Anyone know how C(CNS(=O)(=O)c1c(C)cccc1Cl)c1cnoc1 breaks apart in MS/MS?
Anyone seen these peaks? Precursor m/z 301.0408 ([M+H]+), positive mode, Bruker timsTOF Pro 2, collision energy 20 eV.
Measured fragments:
strong (>30%): 125.016 112.064 [C5H8N2O+] 188.978 [C7H6ClO2S+] 301.042 [C12H14ClN2O3S+]
medium (5-30%): 111.056 [C5H7N2O+] 153.022 95.062 [C5H7N2+] 141.011 96.046 [C5H6NO+] 83.061 [C4H7N2+]
weak (<5%): 206.005 [C7H9ClNO2S+]
Ion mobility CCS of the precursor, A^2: 164.6
